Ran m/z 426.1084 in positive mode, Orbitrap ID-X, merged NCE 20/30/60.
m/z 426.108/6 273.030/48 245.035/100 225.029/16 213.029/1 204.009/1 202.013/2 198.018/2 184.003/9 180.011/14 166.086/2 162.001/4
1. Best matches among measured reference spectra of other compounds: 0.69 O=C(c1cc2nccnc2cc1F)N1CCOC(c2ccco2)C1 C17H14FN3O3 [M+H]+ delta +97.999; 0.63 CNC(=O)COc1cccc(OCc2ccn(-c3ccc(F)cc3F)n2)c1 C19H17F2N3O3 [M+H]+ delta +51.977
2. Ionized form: [M+H]+
3. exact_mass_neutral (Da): 425.1021
4. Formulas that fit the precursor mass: C18H20ClF4NO4 (-1.4 ppm), C14H27ClF2NO5PS (+1.7 ppm), C19H18F3N3O3S (-2.3 ppm), C15H23NO11S (+4.6 ppm); 116 CHNOPSFCl formulas within 5 ppm
5. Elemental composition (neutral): C19H18F3N3O3S
6. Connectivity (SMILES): COc1ccc(OC)c(NC(=O)CN(C)c2nc3c(C(F)(F)F)cccc3s2)c1
